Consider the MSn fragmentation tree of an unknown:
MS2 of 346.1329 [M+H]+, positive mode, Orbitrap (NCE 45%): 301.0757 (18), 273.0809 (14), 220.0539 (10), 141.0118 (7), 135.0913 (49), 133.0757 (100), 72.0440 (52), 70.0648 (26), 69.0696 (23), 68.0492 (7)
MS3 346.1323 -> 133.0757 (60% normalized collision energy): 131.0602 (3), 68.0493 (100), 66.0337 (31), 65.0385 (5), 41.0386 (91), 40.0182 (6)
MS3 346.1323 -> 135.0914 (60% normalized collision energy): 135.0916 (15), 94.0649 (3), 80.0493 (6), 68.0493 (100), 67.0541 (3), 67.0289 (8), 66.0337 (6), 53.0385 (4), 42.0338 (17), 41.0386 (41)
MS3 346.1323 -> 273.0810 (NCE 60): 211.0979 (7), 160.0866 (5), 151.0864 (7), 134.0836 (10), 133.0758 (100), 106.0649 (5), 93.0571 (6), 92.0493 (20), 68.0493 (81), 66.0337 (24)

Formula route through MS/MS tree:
C16H20N5O2S+ -(C8H11N3O2S)-> C8H9N2+
C16H20N5O2S+ -(C8H9N3O2S)-> C8H11N2+
C16H20N5O2S+ -(C3H7NO)-> C13H13N4OS+
Q: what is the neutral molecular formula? C16H19N5O2S
Structure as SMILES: Cc1cc(C(=O)Nc2nc(C)c(C(=O)N(C)C)s2)nc(C2CC2)n1
